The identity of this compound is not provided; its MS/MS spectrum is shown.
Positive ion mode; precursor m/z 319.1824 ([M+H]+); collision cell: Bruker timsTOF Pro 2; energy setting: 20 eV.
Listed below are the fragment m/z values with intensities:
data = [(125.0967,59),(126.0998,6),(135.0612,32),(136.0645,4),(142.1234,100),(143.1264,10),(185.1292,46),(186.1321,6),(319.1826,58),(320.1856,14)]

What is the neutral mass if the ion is [M+H]+? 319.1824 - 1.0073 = 318.1751 Da.
My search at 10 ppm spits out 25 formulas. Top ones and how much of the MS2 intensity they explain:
C15H24F2N2O3 -1.2 ppm, 74%
C18H23FN2O2 +2.4 ppm, 86%
C10H22N8O4 -4.0 ppm, 74%
C13H26N4O3S +8.1 ppm, 76%
C15H27FN2O2S -8.2 ppm, 76%
In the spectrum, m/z 135.0612 is attributed to C9H8F+ from C18H23FN2O2, which C13H26N4O3S cannot reproduce.
Fragment-based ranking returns C18H23FN2O2; error = +2.4 ppm, RDBE = 8.
Product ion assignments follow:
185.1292 C9H17N2O2+, loss of C9H7F
142.1234 C8H16NO+, loss of C10H8FNO
135.0612 C9H8F+, loss of C9H16N2O2
125.0967 C8H13O+, loss of C10H11FN2O
Substructures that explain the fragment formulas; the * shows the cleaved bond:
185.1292 *NC(=O)NC1C2CCOC2C1(C)C
142.1234 *NC1C2CCOC2C1(C)C
135.0612 *C1CCc2ccc(F)cc21
125.0967 *C1C2CCOC2C1(C)C
The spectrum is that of 3-{7,7-dimethyl-2-oxabicyclo[3.2.0]heptan-6-yl}-1-(6-fluoro-2,3-dihydro-1H-inden-1-yl)urea, C18H23FN2O2, SMILES CC1(C)C(NC(=O)NC2CCc3ccc(F)cc32)C2CCOC21.
Because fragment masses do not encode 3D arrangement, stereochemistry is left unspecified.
